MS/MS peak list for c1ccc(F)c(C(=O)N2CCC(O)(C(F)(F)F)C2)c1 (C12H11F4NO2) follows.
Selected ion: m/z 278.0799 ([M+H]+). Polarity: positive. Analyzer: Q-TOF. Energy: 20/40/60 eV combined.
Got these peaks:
74.0156 (4%) <C6H2+> / 75.0234 (11%) <C6H3+> / 95.0300 (44%) <C3H5F2O+> / 123.0250 (100%)
278.0806 (75%) <C12H12F4NO2+>
Collision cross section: 151.9
